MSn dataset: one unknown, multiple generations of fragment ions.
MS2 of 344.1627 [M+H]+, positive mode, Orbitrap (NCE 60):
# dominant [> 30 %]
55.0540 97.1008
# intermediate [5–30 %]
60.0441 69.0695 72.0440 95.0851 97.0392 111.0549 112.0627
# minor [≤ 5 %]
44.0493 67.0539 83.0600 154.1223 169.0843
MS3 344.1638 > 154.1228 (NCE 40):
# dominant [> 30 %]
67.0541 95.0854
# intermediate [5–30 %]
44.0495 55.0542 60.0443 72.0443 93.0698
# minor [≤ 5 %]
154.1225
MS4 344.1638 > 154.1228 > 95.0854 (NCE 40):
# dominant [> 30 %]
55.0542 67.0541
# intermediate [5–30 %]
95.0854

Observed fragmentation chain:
C15H26N3O4S+ -(C6H10N2O3S)-> C9H16NO+ -(C2H5NO)-> C7H11+
Neutral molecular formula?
C15H25N3O4S
Which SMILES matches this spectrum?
CN(CC1CCCCC1)C(=O)c1nnc(C(C)(C)S(C)(=O)=O)o1
Name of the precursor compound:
N-(cyclohexylmethyl)-5-(2-methanesulfonylpropan-2-yl)-N-methyl-1,3,4-oxadiazole-2-carboxamide
